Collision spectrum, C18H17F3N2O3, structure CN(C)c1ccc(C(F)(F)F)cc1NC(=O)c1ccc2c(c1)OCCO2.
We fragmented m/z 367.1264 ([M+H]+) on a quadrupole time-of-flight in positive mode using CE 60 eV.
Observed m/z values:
abundant, > 30 %: m/z 163.040 135.045 107.013
less abundant, 5–30 %: m/z 79.055 77.039
low abundance, ≤ 5 %: m/z 79.019
